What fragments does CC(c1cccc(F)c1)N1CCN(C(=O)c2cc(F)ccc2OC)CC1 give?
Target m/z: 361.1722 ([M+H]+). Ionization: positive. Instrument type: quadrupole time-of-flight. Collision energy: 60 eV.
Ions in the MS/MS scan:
75.0233 3; 77.0398 31; 82.0223 2; 95.0301 37; 97.0458 15; 102.0473 4; 103.0550 100; 110.0171 31; 121.0457 3; 123.0613 40; 125.0406 3; 138.0120 15; 153.0354 99
Collision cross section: 184.4
